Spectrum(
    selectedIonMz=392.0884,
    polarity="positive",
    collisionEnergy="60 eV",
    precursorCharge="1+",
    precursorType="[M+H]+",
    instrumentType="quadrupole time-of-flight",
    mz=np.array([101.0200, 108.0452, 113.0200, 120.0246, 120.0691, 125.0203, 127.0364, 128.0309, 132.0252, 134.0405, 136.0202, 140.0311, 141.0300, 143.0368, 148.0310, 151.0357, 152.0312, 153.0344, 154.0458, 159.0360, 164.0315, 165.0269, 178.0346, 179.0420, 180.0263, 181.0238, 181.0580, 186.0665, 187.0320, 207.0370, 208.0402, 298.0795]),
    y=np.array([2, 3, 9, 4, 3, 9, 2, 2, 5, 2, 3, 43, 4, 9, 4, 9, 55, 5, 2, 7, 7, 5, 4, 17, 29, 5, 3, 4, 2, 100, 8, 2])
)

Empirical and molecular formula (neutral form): C18H15F2N3O3S
What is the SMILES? CCS(=O)(=O)c1ccc(NC(=O)c2cnn(-c3ccc(F)cc3F)c2)cc1
